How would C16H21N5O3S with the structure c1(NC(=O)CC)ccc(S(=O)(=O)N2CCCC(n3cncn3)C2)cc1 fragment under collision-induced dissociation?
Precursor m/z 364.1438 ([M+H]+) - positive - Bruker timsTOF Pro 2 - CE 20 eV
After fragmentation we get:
m/z | norm. int. (%)
--- | ---
212.038 | 12
241.065 | 5
295.111 | 100
297.110 | 8
308.118 | 2
364.144 | 72
